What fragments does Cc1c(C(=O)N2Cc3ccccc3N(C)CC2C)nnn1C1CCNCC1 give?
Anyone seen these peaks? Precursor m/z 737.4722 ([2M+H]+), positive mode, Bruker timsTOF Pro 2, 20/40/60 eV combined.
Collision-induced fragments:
- SMALL, ≤ 5 %: 286.1647; 175.1226; 82.0649; 167.0909
- MEDIUM, 5–30 %: 160.1118; 250.1662; 84.0805; 177.1020
- LARGE, > 30 %: 369.2400
CCS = 273.3
